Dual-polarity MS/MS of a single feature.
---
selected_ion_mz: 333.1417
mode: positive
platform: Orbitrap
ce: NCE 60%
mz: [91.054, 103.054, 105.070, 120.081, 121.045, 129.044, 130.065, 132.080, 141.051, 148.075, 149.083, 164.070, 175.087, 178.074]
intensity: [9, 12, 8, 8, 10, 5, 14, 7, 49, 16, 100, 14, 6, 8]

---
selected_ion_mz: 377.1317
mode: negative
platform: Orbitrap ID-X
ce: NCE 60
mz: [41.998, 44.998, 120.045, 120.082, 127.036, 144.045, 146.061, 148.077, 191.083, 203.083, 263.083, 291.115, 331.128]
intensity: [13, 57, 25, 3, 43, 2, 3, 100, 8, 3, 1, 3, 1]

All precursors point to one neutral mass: 332.1344 from 333.1417 as [M+H]+; 332.1335 from 377.1317 as [M+HCOO]-.
Q: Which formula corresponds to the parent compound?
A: C18H18F2N2O2
Q: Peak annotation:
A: from the [M+HCOO]- precursor, 191.083 C10H11N2O2-; 148.077 C9H10NO-; 127.036 C7H5F2-; 120.045 C7H6NO-; 41.998 CNO-
Q: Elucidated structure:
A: O=C(NCCc1cccc(F)c1F)c1cc(=O)[nH]c2c1CCCC2
